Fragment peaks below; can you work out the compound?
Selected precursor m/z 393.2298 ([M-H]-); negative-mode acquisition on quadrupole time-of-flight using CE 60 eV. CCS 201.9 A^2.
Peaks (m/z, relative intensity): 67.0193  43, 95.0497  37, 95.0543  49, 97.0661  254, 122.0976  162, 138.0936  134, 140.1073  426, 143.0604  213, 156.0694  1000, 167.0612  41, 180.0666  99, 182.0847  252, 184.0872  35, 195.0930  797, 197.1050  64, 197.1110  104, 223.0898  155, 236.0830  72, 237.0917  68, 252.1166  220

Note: [M-H]- assumed; M = 393.2298 + 1.0073 = 394.2371 Da.
45 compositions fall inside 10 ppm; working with C23H30N4O2 (+0.5 ppm; RDBE 11).
The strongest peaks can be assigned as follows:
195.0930 C13H11N2-, loss of C10H18N2O2
182.0847 C12H10N2-, loss of C11H19N2O2
156.0694 C10H8N2-, loss of C13H21N2O2
140.1073 C8H14NO-, loss of C15H15N3O
97.0661 C6H9O-, loss of C17H20N4O
Candidate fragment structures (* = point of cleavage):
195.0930 *C1CCn2c(cnc2-c2ccccc2)C1
182.0847 *CCn1c(C*)cnc1-c1ccccc1
140.1073 *C1(C(=O)N(C)C)CCCC1
97.0661 *C(=O)C1(*)CCCC1
Structure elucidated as CN(C)C(=O)C1(CNC(=O)C2CCn3c(cnc3-c3ccccc3)C2)CCCC1; its formula is C23H30N4O2.
